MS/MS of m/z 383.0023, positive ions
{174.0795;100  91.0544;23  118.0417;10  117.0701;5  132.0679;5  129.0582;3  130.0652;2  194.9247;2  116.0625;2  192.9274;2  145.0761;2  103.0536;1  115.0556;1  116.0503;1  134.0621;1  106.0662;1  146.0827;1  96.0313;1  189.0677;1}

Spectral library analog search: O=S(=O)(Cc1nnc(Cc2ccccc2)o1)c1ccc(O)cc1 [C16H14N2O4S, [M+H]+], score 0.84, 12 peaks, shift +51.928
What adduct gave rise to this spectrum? [M+H]+
Possible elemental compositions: C16H12Cl2N2O3S (+1.2 ppm), C11H11O13P (+3.4 ppm), C12H7ClF4N4O2S (+9.4 ppm); 200 CHNOPSFCl formulas within 10 ppm
Molecular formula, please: C16H12Cl2N2O3S
Structural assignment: O=S(=O)(Cc1nnc(Cc2ccccc2)o1)c1ccc(Cl)c(Cl)c1
MS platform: Bruker timsTOF Pro 2
Collision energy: 40 eV
Collision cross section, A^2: 189.9
